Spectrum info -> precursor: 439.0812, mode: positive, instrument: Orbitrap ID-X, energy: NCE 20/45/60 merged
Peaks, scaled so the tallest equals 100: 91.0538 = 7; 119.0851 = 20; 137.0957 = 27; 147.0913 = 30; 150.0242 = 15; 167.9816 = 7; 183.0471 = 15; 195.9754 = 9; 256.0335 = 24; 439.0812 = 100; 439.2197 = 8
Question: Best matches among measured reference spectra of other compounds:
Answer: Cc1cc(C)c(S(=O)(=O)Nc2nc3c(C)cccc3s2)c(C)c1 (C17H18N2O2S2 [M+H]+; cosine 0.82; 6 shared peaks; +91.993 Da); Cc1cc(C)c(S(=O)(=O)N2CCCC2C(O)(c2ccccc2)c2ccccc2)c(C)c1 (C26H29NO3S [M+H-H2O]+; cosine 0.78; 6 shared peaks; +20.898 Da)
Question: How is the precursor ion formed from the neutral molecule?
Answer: [M+H]+
Question: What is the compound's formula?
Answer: C19H22N2O4S3
Question: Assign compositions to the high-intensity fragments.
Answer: 256.0335 C10H12N2O2S2+; 150.0242 C7H6N2S+; 119.0851 C9H11+
Question: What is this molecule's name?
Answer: 2,4,5-TRIMETHYL-N-[2-(PROPANE-1-SULFONYL)-1,3-BENZOTHIAZOL-6-YL]BENZENE-1-SULFONAMIDE
Question: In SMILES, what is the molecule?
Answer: CCCS(=O)(=O)c1nc2ccc(NS(=O)(=O)c3cc(C)c(C)cc3C)cc2s1
